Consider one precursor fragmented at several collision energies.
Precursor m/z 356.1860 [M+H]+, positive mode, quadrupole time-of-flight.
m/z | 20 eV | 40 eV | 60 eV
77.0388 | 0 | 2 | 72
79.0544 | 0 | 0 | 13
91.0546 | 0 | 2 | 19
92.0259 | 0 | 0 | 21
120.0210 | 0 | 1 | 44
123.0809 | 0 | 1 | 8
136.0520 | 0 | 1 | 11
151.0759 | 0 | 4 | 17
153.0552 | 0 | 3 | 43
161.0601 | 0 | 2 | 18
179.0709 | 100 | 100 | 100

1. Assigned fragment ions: 179.0709 C10H11O3+; 161.0601 C10H9O2+; 153.0552 C8H9O3+; 151.0759 C9H11O2+; 136.0520 C8H8O2+; 120.0210 C7H4O2+; 92.0259 C6H4O+; 91.0546 C7H7+
2. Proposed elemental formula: C21H25NO4
3. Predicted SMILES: COc1cc(CNCC2CCOC2c2ccccc2)cc2c1OCCO2
